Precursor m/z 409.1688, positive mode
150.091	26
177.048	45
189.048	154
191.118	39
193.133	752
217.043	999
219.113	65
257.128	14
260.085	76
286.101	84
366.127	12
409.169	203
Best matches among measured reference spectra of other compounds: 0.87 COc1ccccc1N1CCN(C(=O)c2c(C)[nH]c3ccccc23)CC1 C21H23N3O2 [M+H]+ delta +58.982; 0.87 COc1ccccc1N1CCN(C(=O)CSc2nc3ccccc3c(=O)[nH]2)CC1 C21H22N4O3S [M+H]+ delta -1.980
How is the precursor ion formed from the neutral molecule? [M+H]+
What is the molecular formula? C22H24N4O2S
Please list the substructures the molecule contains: amide, methoxy, aniline nitrogen, benzene ring, piperazine, thiazole
Molecular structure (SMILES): COc1ccccc1N1CCN(C(=O)Cc2csc(Nc3ccccc3)n2)CC1
Which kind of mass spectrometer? Orbitrap ID-X
Which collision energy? NCE 30
